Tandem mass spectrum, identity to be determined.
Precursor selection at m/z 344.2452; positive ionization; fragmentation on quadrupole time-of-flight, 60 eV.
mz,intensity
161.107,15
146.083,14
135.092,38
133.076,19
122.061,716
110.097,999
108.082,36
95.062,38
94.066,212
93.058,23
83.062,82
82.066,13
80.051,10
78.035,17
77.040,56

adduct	[M+H]+
neutral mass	343.2372
precursor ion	C19H30N5O+
fragments	122.061 C7H8NO+, 110.097 C7H12N+, 94.066 C6H8N+
formula	C19H29N5O
rdbe	8
groups	amide; tertiary amine; piperidine; imidazole
smiles	Cc1ccn(C)c1C(=O)N(C)CC1CCCN(C)C1c1cncn1C
